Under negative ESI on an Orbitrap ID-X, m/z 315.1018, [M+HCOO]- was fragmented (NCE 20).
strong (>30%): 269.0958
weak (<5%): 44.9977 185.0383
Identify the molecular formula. C12H18N2O3S. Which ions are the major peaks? 269.0958 C12H17N2O3S-. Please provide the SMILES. CS(=O)(=O)c1ccc(NCC2(O)CCCC2)nc1.
